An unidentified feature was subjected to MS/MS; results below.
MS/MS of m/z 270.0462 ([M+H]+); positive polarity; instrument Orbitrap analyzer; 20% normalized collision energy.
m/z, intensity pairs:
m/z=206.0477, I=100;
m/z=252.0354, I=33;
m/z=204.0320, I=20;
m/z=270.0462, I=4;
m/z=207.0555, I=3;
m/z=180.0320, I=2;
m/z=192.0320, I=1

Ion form [M+H]+; neutral M computed as 270.0462 - 1.0073 = 269.0389.
Formula: C11H12ClN3OS, -0.1 ppm, RDBE 7 (one of 16 candidates at 5 ppm).
Product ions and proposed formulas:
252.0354 C11H11ClN3S+, loss of water (H2O)
207.0555 C10H10ClN3+, loss of CH3OS
206.0477 C10H9ClN3+, loss of CH4OS
204.0320 C10H7ClN3+, loss of CH6OS
Pieces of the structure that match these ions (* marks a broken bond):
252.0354 *[S+](C)CCNc1ccc2cc(Cl)cnc2n1
207.0555 *CCNc1ccc2cc(Cl)cnc2n1
206.0477 *CCNc1ccc2cc(Cl)cnc2n1
204.0320 *CCNc1ccc2cc(Cl)cnc2n1
Final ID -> C[S+]([O-])CCNc1ccc2cc(Cl)cnc2n1 | C11H12ClN3OS
